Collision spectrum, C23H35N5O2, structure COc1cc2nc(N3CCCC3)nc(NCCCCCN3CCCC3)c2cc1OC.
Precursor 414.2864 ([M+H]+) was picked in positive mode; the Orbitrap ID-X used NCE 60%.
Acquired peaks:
m/z  RelativeIntensity  Ion
70.0649  2  C4H8N+
72.0805  2  C4H10N+
84.0805  14  C5H10N+
98.0962  8  C6H12N+
119.0853  7
140.1433  100  C9H18N+
259.1195  7  C13H15N4O2+
260.1381  3
273.1356  5  C14H17N4O2+
275.1513  5  C14H19N4O2+
287.1513  12  C15H19N4O2+
301.1666  4  C16H21N4O2+
327.1822  7  C18H23N4O2+
343.2140  8  C19H27N4O2+
